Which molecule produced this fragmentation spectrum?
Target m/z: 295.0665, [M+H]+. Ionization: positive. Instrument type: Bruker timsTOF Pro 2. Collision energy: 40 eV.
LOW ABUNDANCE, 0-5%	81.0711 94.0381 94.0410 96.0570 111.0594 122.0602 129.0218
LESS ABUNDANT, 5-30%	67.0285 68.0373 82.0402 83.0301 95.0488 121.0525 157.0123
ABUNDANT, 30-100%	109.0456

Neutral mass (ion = [M+H]+): 295.0665 - 1.0073 = 294.0592 Da.
Note: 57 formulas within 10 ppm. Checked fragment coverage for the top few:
C12H11FN4O2S +1.9 ppm, 100%
C9H10ClF3N6 -5.2 ppm, 100%
C9H9F3N4O4 +5.6 ppm, 100%
Fragment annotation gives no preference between C12H11FN4O2S and C9H10ClF3N6; C12H11FN4O2S is the formula (+1.9 ppm, RDBE 9).
What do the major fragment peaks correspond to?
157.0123 C7H6FOS+, loss of C5H6N4O
109.0456 C7H6F+, loss of C5H6N4O2S; fluorobenzyl
82.0402 C3H4N3+, loss of C9H8FNO2S
68.0373 C3H4N2+, loss of C9H8FN2O2S
67.0285 C3H3N2+, loss of C9H9FN2O2S
Substructures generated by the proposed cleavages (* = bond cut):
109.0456 *c1cc(C)cc(F)c1
82.0402 *Nc1cnn(*)c1
68.0373 *c1cnn(*)c1
67.0285 *c1cnn(*)c1
Compound: Cc1cc(F)cc(S(=O)(=O)Nc2cnn(CC#N)c2)c1; Formula: C12H11FN4O2S
